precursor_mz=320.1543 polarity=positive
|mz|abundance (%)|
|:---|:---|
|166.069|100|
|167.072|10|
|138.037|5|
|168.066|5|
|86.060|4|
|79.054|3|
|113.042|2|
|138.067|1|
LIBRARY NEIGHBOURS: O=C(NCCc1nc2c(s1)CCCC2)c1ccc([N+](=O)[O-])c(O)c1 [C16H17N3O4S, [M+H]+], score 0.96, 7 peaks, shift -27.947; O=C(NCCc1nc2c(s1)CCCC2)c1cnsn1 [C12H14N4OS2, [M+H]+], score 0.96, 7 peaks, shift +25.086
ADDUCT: [M+H]+
CANDIDATE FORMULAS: C15H21N5OS (+1.1 ppm), C10H21F4N5S (+5.2 ppm), C7H17F4N9O (-6.9 ppm); 32 CHNOPSFCl formulas within 10 ppm
FORMULA: C15H21N5OS
PRECURSOR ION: C15H22N5OS+
FRAGMENTS: 166.069 C9H12NS+; 138.037 C7H8NS+; 86.060 C4H8NO+
SMILES: CC(NC(=O)CCCn1cncn1)c1nc2c(s1)CCCC2
INSTRUMENT: Bruker timsTOF Pro 2
COLLISION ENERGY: 40 eV
CCS: 169.3
